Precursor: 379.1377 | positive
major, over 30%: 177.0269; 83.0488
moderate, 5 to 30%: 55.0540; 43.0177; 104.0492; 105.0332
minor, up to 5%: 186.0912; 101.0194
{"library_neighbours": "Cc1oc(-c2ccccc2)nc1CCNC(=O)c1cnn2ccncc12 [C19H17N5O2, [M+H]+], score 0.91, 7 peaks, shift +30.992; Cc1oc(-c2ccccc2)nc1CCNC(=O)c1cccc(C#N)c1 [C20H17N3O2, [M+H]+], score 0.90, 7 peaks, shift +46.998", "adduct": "[M+H]+", "candidate_formulas": "C18H17F3N4O2 (+0.2 ppm), C17H28Cl2N2OS (+1.3 ppm), C20H21ClF2N2O (-1.6 ppm), C15H23F5O3S (+4.3 ppm); 64 CHNOPSFCl formulas within 5 ppm", "formula": "C18H17F3N4O2", "smiles": "Cc1oc(-c2ccccc2)nc1CCNC(=O)c1cn(C)nc1C(F)(F)F", "instrument": "Orbitrap ID-X", "collision_energy": "NCE 60%"}
